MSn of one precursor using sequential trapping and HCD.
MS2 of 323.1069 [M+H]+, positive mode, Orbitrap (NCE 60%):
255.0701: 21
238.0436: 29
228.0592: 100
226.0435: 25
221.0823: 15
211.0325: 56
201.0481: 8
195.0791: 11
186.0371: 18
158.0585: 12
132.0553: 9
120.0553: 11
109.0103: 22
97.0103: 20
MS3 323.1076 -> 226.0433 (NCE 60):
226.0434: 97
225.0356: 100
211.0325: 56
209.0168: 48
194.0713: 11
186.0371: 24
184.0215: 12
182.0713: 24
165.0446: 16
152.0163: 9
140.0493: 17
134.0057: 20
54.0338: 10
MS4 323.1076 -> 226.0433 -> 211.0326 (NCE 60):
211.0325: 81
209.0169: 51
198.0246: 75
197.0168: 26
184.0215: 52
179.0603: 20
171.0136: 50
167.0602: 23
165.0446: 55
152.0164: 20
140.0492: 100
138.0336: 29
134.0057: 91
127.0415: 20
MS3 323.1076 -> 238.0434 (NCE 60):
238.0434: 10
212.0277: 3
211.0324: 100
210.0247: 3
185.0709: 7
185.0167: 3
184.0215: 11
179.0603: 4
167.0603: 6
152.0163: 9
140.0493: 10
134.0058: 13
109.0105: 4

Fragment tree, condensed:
C16H15N6S+ -(C3H7N3)-> C13H8N3S+
From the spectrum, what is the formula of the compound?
C16H14N6S
Connectivity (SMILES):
c1cnc2ncnc(NCC(c3ccsc3)n3cccn3)c2c1
